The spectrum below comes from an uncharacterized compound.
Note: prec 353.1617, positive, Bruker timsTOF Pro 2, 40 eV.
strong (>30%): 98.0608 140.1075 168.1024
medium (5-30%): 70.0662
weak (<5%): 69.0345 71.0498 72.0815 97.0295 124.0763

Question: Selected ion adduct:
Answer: [M+H]+
Question: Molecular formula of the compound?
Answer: C19H20N4O3
Question: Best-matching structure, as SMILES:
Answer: O=C(C1CCC(c2nc(-c3cc4ccccc4[nH]3)no2)O1)N1CCCC1
